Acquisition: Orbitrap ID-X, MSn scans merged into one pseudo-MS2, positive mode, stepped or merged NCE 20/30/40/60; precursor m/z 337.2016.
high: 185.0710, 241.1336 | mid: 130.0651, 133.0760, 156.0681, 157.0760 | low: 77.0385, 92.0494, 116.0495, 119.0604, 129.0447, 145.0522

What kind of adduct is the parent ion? [M+H]+. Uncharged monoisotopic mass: 336.1950. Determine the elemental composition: C20H24N4O. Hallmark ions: 77.0385 = phenyl. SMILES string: C1(=O)CC(C)(C)CC2=C1C(c1cnn(C)c1C)Nc1ccccc1N2.
